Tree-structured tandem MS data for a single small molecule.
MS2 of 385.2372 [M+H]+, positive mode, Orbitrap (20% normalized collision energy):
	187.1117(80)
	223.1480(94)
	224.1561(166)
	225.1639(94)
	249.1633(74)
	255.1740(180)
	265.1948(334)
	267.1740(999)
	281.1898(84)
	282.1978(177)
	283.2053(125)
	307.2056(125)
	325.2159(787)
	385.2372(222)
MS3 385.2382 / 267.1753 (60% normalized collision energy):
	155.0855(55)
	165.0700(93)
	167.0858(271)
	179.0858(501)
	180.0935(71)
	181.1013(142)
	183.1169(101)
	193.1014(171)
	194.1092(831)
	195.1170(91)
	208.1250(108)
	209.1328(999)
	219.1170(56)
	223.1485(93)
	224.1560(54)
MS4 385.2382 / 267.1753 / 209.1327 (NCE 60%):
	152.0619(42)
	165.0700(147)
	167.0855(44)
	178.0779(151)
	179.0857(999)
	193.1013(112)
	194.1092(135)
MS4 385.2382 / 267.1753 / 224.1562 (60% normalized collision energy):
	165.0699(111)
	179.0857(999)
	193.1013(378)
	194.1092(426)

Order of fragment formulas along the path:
C24H33O4+, minus C5H10O3 gives C19H23O+, minus C3H6O gives C16H17+
C24H33O4+, minus C5H10O3 gives C19H23O+, minus C2H3O gives C17H20+
{"formula": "C24H32O4", "class": "Pregnane steroids", "smiles": "CC(=O)OC1(C(C)=O)CCC2C3C=C(C)C4=CC(=O)CCC4(C)C3CCC21C", "name": "Megestrol acetate"}
